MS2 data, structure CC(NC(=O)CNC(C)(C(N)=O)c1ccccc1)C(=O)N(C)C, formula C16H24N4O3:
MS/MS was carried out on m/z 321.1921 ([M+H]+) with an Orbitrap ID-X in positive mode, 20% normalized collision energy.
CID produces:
46.065 817 C2H8N+
101.071 705 C4H9N2O+
120.081 299 C8H10N+
140.107 209
148.075 999 C9H10NO+
174.124 218 C7H16N3O2+
177.102 512 C10H13N2O+
203.118 264 C12H15N2O+
231.112 331 C13H15N2O2+
248.139 638 C13H18N3O2+
276.135 550 C14H18N3O3+
276.171 684 C15H22N3O2+
